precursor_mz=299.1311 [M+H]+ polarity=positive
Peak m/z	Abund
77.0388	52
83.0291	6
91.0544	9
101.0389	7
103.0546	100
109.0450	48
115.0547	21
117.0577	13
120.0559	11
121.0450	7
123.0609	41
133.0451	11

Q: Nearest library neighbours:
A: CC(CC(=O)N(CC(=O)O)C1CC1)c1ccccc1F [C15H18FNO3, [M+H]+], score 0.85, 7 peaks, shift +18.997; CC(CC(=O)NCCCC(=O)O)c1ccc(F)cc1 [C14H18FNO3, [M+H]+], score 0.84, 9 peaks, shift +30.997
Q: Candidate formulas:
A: C8H22N6O2S2 (-2.5 ppm), C16H15FN4O (+2.8 ppm), C13H25ClFO2P (-8.9 ppm); 32 CHNOPSFCl formulas within 10 ppm
Q: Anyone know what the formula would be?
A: C16H15FN4O
Q: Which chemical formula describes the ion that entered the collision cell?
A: C16H16FN4O+
Q: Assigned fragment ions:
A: 109.0450 C7H6F+, 103.0546 C8H7+, 77.0388 C6H5+
Q: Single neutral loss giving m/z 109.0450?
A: C9H10N4O
Q: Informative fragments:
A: 109.0450 = fluorobenzyl, 91.0544 = benzyl/tropylium, 77.0388 = phenyl
Q: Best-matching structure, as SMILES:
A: O=C(Cn1nnc2ccccc21)NCCc1cccc(F)c1
Q: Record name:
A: 2-(1H-1,2,3-benzotriazol-1-yl)-N-[2-(3-fluorophenyl)ethyl]acetamide
Q: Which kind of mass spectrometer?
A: Bruker timsTOF Pro 2
Q: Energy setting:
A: 60 eV
Q: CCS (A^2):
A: 164.2
